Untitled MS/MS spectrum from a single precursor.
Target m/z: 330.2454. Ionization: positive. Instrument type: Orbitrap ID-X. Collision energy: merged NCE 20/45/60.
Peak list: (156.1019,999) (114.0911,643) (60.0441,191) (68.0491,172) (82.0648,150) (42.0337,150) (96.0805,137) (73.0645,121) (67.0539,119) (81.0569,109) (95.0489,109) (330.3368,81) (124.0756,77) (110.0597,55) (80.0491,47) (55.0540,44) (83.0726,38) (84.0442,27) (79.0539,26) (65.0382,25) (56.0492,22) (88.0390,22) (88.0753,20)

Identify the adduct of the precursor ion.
[M+H]+
Assigned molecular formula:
C17H35NO3Si
Report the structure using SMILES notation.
CC=CC(CC(=O)N(C)OC)O[Si](C(C)C)(C(C)C)C(C)C
